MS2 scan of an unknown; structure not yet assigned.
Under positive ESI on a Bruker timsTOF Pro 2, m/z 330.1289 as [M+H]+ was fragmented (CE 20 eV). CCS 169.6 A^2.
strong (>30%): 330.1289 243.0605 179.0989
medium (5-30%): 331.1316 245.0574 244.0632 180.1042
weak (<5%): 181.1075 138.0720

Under [M+H]+, neutral M equals 330.1289 - 1.0073 = 329.1216 Da.
Q: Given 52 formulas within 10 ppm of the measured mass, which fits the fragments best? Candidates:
C12H14F3N7O +1.3 ppm, 88%
C14H20FN3O3S +2.1 ppm, 88%
C15H13F2N7 +4.8 ppm, 88%
C14H20FN3O3S and C15H13F2N7 tie on the fragments. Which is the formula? C14H20FN3O3S (+2.1 ppm, RDBE 6).
Annotated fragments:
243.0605 C10H12FN2O2S+, loss of morpholine (C4H9NO)
179.0989 C10H12FN2+, loss of C4H9NO3S
138.0720 C8H9FN+, loss of C6H12N2O3S
Suggested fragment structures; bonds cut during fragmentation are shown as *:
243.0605 *S(=O)(=O)N1CCN(c2ccccc2F)CC1
179.0989 *N1CCN(c2ccccc2F)CC1
Spectrum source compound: O=S(=O)(N1CCOCC1)N1CCN(c2ccccc2F)CC1, C14H20FN3O3S.
